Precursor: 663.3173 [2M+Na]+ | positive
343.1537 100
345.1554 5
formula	C19H20N4O
fragments	343.1537 C19H20N4NaO+
rdbe	12
instrument	Bruker timsTOF Pro 2
collision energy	20/40/60 eV combined
ccs	277.0
